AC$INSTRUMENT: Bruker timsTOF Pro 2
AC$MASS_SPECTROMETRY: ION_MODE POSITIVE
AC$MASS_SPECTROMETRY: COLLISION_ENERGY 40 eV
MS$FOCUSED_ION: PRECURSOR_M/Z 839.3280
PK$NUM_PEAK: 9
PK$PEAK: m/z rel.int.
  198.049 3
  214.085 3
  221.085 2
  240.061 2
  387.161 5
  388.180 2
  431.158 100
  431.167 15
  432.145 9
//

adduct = [2M+Na]+
neutral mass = 408.1685
precursor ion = C46H48N4NaO10+
fragments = 431.158 C23H24N2NaO5+
formula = C23H24N2O5
rdbe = 13
groups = carboxylic acid, amide, methoxy, benzene ring, indole
smiles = COc1cc2c(cc1OC)C(CC(=O)O)N(C(=O)c1cccc3c1ccn3C)CC2
